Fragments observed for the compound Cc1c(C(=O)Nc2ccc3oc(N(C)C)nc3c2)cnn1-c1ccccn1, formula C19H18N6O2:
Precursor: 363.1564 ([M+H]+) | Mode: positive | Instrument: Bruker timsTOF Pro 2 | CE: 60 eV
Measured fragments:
78.0344 100 C5H4N+
105.0448 4 C6H5N2+
106.0294 5
117.0577 15
119.0609 9 C7H7N2+
131.0611 15 C8H7N2+
133.0765 7 C8H9N2+
134.0240 7
134.0479 6
145.0401 43 C8H5N2O+
149.0711 6 C8H9N2O+
158.0719 6 C9H8N3+
160.0274 6
160.0875 4 C9H10N3+
163.0744 6
177.0901 5
186.0664 76 C10H8N3O+
188.0461 6 C9H6N3O2+
189.0537 23
204.0769 18 C10H10N3O2+
CCS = 198.6
